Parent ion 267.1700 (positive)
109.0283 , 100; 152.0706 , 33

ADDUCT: [M+H]+
FORMULA: C14H22N2O3
FRAGMENTS: 152.0706 C8H10NO2+; 109.0283 C6H5O2+
GROUPS: amide, tertiary amine, morpholine, furan
SMILES: Cc1occc1C(=O)NCCN1CCOC(C)(C)C1
INSTRUMENT: Orbitrap ID-X
COLLISION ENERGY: 60% (normalized)
